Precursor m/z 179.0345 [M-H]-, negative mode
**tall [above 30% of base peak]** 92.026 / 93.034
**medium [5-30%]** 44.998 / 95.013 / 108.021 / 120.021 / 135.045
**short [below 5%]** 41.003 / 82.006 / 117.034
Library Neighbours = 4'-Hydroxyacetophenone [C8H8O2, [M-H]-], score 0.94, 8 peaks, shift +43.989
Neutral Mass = 180.0423
Candidate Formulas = C7H10F2OS (-1.5 ppm), C4H9ClN4O2 (+2.1 ppm), C9H8O4 (-2.7 ppm); 4 CHNOPSFCl formulas within 5 ppm
Formula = C9H8O4
Neutral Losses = CO2 (carbon dioxide) to 135.045
Smiles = CC(=O)c1ccc(O)c(C(=O)O)c1
Name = 5-Acetylsalicylic acid
Instrument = Orbitrap ID-X
Collision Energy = NCE 60
